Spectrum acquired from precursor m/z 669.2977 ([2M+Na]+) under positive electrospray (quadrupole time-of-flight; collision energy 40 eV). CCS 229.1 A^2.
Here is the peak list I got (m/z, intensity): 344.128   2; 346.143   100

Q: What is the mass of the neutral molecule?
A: 323.1533
Q: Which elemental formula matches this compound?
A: C17H22FNO4
Q: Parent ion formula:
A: C34H44F2N2NaO8+
Q: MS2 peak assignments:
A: 346.143 C17H22FNNaO4+
Q: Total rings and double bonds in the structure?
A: 7
